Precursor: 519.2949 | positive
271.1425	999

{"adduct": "[2M+Na]+", "formula": "C14H20N2O2", "fragments": "271.1425 C14H20N2NaO2+", "instrument": "Bruker timsTOF Pro 2", "collision_energy": "40 eV", "ccs": "233.7"}
